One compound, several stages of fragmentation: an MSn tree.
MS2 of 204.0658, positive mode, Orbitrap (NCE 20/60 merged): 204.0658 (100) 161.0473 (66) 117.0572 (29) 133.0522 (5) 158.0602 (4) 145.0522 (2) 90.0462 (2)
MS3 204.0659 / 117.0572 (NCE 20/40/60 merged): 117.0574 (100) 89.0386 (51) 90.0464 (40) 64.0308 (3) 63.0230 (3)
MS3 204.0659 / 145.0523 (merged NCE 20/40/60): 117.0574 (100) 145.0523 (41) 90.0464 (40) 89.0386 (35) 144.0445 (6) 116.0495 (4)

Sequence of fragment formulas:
C11H10NO3+, minus C3H3O3 gives C8H7N+
C11H10NO3+, minus C2H3O2 gives C9H7NO+
{"adduct": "[M+H]+", "formula": "C11H9NO3", "class": "Organoheterocyclic compounds > Quinolines and derivatives > Quinoline carboxylic acids", "smiles": "COc1ccc2nccc(C(=O)O)c2c1", "name": "Quininic acid", "reported_from": "Abutilon theophrasti"}
